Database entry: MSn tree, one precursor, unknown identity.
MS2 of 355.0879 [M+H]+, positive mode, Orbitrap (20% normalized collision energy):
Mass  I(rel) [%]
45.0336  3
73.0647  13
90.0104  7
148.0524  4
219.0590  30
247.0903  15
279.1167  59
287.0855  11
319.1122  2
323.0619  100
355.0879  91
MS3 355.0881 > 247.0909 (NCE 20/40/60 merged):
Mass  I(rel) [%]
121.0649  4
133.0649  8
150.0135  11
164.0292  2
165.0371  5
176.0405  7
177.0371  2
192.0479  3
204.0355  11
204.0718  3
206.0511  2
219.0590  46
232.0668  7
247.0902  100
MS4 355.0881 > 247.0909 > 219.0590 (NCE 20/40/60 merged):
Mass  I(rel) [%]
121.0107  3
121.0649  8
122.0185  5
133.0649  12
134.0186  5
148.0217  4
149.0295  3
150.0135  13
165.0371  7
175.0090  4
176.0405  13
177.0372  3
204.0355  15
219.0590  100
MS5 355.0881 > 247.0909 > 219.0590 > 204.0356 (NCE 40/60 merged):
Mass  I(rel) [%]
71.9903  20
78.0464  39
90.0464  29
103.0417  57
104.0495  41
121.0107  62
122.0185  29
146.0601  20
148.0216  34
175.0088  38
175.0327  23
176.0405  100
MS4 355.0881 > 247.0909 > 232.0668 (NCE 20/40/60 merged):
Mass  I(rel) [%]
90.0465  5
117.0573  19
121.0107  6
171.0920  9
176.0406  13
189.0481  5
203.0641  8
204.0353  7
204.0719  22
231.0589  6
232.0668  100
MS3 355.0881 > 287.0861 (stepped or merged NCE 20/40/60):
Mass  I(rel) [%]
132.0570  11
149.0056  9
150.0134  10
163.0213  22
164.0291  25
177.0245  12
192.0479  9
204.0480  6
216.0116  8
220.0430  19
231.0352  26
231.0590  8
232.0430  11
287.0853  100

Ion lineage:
C16H20ClN2O3S+ -(C3H5ClO2)-> C13H15N2OS+ -(C2H4)-> C11H11N2OS+ -(CH3)-> C10H8N2OS+
C16H20ClN2O3S+ -(C3H5ClO2)-> C13H15N2OS+ -(CH3)-> C12H12N2OS+
- Determine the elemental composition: C16H19ClN2O3S
- Proposed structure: c1(-c2ccc(OC)cc2)csc(N(CCCOC)C(=O)CCl)n1
